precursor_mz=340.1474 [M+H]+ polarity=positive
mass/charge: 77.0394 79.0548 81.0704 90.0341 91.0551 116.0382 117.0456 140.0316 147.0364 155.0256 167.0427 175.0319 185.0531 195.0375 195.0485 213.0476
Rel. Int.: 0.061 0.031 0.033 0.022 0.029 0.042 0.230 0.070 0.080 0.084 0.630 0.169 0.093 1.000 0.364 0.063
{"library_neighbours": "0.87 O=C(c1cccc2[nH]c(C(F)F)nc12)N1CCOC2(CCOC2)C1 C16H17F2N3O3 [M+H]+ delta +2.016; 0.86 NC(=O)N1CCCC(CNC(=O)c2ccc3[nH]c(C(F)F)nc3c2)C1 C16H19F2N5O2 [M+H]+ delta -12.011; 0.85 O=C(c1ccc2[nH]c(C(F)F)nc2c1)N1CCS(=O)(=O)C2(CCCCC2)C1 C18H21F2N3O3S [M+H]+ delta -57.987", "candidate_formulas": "C9H19F2N9OS (0.0 ppm), C16H19F2N3O3 (+2.0 ppm), C11H20ClF2N7O (+4.5 ppm); 50 CHNOPSFCl formulas within 10 ppm", "formula": "C16H19F2N3O3", "smiles": "FC(F)c1nc2c(C(=O)NC3(CCO)CCOCC3)cccc2[nH]1", "instrument": "Bruker timsTOF Pro 2", "collision_energy": "60 eV", "ccs": "174.5"}
